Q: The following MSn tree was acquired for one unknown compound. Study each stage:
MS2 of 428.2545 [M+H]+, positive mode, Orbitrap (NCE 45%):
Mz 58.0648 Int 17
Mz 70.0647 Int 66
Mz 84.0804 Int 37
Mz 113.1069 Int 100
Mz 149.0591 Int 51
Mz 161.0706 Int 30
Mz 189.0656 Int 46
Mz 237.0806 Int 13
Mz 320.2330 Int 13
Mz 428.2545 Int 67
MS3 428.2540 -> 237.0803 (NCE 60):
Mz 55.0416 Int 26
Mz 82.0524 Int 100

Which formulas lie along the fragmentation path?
C24H34N3O4+ -(C9H23N2O2)-> C15H11NO2+
- State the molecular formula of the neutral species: C24H33N3O4
- SMILES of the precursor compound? CC1Oc2ccccc2OC1C(=O)N1CCC(OCC#CCN2CCN(C)CC2)CC1
